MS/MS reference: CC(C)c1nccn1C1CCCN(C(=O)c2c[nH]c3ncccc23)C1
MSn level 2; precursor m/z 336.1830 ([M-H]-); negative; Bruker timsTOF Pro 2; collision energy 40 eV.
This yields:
Big peaks (>30%)	109.077 [C6H9N2-],336.184 [C19H22N5O-],226.099 [C13H12N3O-]
Mid-size peaks (5-30%)	192.150 [C11H18N3-]
Small peaks (<5%)	94.053 [C5H6N2-],198.067 [C11H8N3O-],117.046 [C7H5N2-]
